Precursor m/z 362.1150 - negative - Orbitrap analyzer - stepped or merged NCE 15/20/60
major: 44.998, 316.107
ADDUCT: [M+HCOO]-
CANDIDATE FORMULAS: C13H20ClF4NO (-0.5 ppm), C19H15N3O2 (+1.2 ppm), C9H24N3O5PS (-2.0 ppm), C9H16FN9OS (-4.6 ppm); 27 CHNOPSFCl formulas within 5 ppm
FORMULA: C19H15N3O2
PRECURSOR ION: C20H16N3O4-
